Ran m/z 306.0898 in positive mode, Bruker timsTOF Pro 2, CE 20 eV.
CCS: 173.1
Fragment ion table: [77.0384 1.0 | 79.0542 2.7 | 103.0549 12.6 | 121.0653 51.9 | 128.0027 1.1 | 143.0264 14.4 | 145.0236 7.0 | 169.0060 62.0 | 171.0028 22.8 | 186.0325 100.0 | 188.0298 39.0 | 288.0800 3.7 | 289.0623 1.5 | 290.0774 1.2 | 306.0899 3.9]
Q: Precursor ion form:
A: [M+H]+
Q: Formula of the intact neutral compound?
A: C16H16ClNO3
Q: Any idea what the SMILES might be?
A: COc1cc(C(=O)NC(CO)c2ccccc2)ccc1Cl
